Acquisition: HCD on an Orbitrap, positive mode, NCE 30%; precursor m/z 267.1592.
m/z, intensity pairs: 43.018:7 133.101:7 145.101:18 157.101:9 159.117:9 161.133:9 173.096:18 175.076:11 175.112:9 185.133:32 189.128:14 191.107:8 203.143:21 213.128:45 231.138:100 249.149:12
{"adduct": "[M+H]+", "precursor_ion": "C15H23O4+", "fragments": "249.149 C15H21O3+, 231.138 C15H19O2+, 213.128 C15H17O+, 203.143 C14H19O+, 189.128 C13H17O+, 185.133 C14H17+, 173.096 C12H13O+, 145.101 C11H13+", "neutral_losses": "H2O (water) to 249.149; H4O2 (two waters) to 231.138", "formula": "C15H22O4", "groups": "lactone; alcohol", "smiles": "CC1=C2CC3C(CCC3(C)O)C(C)(O)CC2OC1=O", "name": "Zedoalactone c", "reported_from": "Curcuma zedoaria, Curcuma phaeocaulis, Curcuma aeruginosa"}
